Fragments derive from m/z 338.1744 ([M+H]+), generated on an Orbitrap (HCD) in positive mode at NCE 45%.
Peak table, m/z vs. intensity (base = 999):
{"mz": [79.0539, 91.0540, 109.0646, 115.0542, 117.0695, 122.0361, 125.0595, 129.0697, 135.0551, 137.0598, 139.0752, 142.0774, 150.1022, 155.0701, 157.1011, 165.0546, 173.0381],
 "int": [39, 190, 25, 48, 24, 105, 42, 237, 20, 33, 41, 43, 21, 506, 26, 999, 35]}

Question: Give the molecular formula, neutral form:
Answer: C21H23NO3
Question: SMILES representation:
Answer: COc1cc(OC)cc(C(=O)N2CC3(CC(c4ccccc4)C3)C2)c1
